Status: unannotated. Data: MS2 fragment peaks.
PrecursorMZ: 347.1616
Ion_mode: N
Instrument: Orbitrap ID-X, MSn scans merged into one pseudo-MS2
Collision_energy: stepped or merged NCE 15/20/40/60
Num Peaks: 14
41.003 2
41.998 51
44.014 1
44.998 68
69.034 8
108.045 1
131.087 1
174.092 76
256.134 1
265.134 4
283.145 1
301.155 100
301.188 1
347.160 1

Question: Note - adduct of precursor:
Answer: [M+HCOO]-
Question: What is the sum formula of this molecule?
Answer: C17H22N2O3
Question: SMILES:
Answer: NC(=O)C1(O)CCN(C(=O)C2(Cc3ccccc3)CC2)CC1
